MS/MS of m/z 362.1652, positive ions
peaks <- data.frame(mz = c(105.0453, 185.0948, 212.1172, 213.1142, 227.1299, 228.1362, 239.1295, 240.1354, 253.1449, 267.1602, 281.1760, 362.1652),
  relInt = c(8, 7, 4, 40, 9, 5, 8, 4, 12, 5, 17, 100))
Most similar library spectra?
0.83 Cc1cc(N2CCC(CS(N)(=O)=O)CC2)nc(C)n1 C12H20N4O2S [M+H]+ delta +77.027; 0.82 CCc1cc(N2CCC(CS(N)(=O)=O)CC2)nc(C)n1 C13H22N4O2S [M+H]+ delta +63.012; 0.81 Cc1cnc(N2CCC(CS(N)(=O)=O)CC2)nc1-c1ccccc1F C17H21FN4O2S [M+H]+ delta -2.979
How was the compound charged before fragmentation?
[M+H]+
Candidate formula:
C17H23N5O2S
Proper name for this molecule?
{1-[6-ethyl-2-(pyridin-4-yl)pyrimidin-4-yl]piperidin-4-yl}methanesulfonamide
SMILES:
CCc1cc(N2CCC(CS(N)(=O)=O)CC2)nc(-c2ccncc2)n1
Which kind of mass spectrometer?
Bruker timsTOF Pro 2
Which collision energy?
20/40/60 eV combined
CCS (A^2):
198.2
